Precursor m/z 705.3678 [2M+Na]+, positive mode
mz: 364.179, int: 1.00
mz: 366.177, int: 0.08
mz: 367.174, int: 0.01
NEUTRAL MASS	341.1885
FORMULA	C15H27N5O2S
INSTRUMENT	Bruker timsTOF Pro 2
COLLISION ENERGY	20 eV
CCS	255.6
